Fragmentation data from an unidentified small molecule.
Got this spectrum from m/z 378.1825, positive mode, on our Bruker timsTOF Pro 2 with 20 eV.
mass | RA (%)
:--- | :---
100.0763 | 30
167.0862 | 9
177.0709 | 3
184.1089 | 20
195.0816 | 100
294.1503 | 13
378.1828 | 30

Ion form [M+H]+; neutral M computed as 378.1825 - 1.0073 = 377.1752.
A 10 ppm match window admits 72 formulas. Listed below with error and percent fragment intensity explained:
C12H24FN9O2S -1.4 ppm, 100%
C22H23N3O3 +3.4 ppm, 100%
C12H21F2N9O3 +4.5 ppm, 100%
Tie-break: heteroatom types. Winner C22H23N3O3 (+3.4 ppm, RDBE 13); runner-up C12H21F2N9O3 needs more element kinds.
The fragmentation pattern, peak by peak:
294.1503 C19H20NO2+, loss of C3H4N2O
195.0816 C14H11O+, loss of C8H13N3O2
184.1089 C8H14N3O2+, loss of C14H10O
167.0862 C13H11+, loss of C9H13N3O3
100.0763 C5H10NO+, loss of C17H14N2O2
Fragment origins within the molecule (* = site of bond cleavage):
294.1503 *C1CC(OC)CN1C(=O)C1CC1c1ccc2ccccc2c1
195.0816 *C(=O)C1CC1c1ccc2ccccc2c1
184.1089 *N1CC(OC)CC1c1nnc(C)o1
167.0862 *C1CC1c1ccc2ccccc2c1
Taken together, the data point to COC1CC(c2nnc(C)o2)N(C(=O)C2CC2c2ccc3ccccc3c2)C1 (C22H23N3O3).
